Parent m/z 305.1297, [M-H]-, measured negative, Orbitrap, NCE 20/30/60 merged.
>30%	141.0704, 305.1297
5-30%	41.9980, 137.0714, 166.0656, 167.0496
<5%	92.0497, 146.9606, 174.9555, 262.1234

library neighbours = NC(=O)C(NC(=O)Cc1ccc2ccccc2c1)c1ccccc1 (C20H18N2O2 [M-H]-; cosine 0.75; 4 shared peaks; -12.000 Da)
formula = C19H18N2O2
fragments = 167.0496 C12H7O-, 141.0704 C11H9-, 137.0714 C7H9N2O-
groups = amide, benzene ring
smiles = O=C(Cc1cccc2ccccc12)Nc1onc2c1CCCC2
